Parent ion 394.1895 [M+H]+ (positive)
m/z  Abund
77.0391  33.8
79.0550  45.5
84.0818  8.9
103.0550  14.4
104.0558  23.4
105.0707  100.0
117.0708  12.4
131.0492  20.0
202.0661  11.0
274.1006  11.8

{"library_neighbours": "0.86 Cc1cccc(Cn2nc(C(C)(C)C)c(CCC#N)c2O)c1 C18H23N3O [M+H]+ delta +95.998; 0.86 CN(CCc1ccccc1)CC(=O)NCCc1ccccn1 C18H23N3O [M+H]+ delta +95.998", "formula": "C21H23N5O3", "fragments": "105.0707 C8H9+, 79.0550 C6H7+, 77.0391 C6H5+", "groups": "carboxylic acid; amide; benzene ring; piperidine; pyrazole", "smiles": "O=C(O)c1cnn(C2CCN(C(=O)c3ccnn3CCc3ccccc3)CC2)c1", "instrument": "Bruker timsTOF Pro 2", "collision_energy": "60 eV", "ccs": "197.6"}
